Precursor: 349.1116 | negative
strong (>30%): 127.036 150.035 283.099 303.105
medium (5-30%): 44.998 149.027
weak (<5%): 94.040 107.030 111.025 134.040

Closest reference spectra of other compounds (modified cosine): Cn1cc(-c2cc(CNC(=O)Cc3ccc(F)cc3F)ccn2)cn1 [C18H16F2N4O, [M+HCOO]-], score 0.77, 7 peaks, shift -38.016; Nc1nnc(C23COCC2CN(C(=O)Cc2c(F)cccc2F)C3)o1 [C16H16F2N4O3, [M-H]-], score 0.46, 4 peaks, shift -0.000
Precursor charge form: [M+HCOO]-
What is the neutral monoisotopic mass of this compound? 304.1136
Molecular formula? C15H14F2N4O
Major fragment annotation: 303.105 C15H13F2N4O-, 283.099 C15H12FN4O-
List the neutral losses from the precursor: CH2O2 (formic acid from the adduct) to 303.105
Write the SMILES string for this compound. C1(NC(=O)Cc2ccc(F)cc2F)CN(c2cnccn2)C1
Instrument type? Orbitrap ID-X
Which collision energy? NCE 15/20/60 merged
